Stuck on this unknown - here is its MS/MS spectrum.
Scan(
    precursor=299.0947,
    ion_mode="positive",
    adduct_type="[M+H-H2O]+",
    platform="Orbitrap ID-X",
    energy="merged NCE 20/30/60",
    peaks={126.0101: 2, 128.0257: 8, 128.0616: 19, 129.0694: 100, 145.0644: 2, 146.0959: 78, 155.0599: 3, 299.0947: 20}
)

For [M+H-H2O]+ the neutral molecule weighs 299.0947 + 17.0033 = 316.0980.
My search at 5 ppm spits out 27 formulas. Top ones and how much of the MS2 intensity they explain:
C17H17ClN2O2 +0.4 ppm, 100%
C16H17N2O3P +1.0 ppm, 100%
C7H15ClF2N8O2 +1.7 ppm, 100%
C13H18FN2O4P -2.6 ppm, 100%
C8H21N4O5PS +3.0 ppm, 100%
Both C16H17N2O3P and C17H17ClN2O2 rationalize the MS/MS pattern to the same extent, and the correct formula is C17H17ClN2O2 (+0.4 ppm, RDBE 10).
Top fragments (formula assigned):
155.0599 C10H7N2+, loss of C7H9ClO
146.0959 C10H12N+, loss of C7H4ClNO
129.0694 C10H9+, loss of C7H7ClN2O
128.0616 C10H8+, loss of C7H8ClN2O
128.0257 C6H7ClN+, loss of C11H9NO
Note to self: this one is O=C(NCC1(O)CCc2ccccc21)Nc1ccccc1Cl, C17H17ClN2O2.
